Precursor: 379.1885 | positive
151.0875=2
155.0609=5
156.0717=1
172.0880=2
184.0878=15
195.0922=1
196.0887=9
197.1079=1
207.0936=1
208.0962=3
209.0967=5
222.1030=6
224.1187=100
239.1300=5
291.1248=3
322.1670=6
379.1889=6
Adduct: [M+H]+
Uncharged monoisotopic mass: 378.1804
Predicted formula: C20H22N6O2
Which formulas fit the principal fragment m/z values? 224.1187 C14H14N3+, 196.0887 C12H10N3+, 184.0878 C11H10N3+
Title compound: 6-[(3S)-3-({[3,4'-bipyridin]-6-yl}amino)pyrrolidin-1-yl]-1,3-dimethyl-1,2,3,4-tetrahydropyrimidine-2,4-dione
Inferred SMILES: Cn1c(N2CCC(Nc3ccc(-c4ccncc4)cn3)C2)cc(=O)n(C)c1=O
MS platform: Bruker timsTOF Pro 2
CE: 40 eV
CCS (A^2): 196.8
